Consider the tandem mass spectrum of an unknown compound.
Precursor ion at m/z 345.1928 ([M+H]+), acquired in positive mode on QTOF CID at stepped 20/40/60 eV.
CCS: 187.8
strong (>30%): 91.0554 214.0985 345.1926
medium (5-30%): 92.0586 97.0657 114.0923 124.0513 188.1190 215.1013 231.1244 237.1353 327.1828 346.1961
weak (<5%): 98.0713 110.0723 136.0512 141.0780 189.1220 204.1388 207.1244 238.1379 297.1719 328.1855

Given [M+H]+, one obtains M = 345.1928 - 1.0073 = 344.1855 Da.
For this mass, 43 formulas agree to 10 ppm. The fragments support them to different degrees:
C15H25FN4O4 -1.3 ppm, 94%
C18H24N4O3 +2.0 ppm, 94%
C16H29N2O4P -2.8 ppm, 96%
C12H25N8O2P +5.0 ppm, 94%
C11H21FN10O2 +6.5 ppm, 96%
Candidate C18H24N4O3 preferred (+2.0 ppm, RDBE 9); candidates such as C16H29N2O4P achieve the same coverage only with more heteroatom kinds.
Formulas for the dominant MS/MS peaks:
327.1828 C18H23N4O2+, loss of water (H2O)
237.1353 C11H17N4O2+, loss of C7H8O
214.0985 C12H12N3O+, loss of C6H13NO2
188.1190 C11H14N3+, loss of C7H11NO3
91.0554 C7H7+, loss of C11H18N4O3; benzyl/tropylium
Assign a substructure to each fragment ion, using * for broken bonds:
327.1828 *C1(CNC(=O)Nc2cc(C)nn2Cc2ccccc2)CCOCC1
237.1353 *n1nc(C)cc1NC(=O)NCC1(*)CCOCC1
214.0985 *C(=O)Nc1cc(C)nn1Cc1ccccc1
188.1190 *Nc1cc(C)nn1Cc1ccccc1
Taken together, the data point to Cc1cc(NC(=O)NCC2(O)CCOCC2)n(Cc2ccccc2)n1 (C18H24N4O3).
